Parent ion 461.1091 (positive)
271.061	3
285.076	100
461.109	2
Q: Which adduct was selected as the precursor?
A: [M+H]+
Q: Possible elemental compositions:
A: C15H26ClN2O10P (+1.0 ppm), C24H14F6N2O (+1.7 ppm), C22H20O11 (+2.7 ppm); 195 CHNOPSFCl formulas within 5 ppm
Q: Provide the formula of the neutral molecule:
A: C22H20O11
Q: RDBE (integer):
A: 13
Q: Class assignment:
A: Phenylpropanoids and polyketides > Flavonoids > Flavonoid glycosides
Q: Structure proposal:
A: COc1c(OC2OC(C(=O)O)C(O)C(O)C2O)cc(O)c2c(=O)cc(-c3ccccc3)oc12
Q: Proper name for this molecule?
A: Wogonoside
Q: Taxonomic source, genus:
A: Scutellaria
Q: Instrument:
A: Orbitrap ID-X
Q: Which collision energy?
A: 20% (normalized)
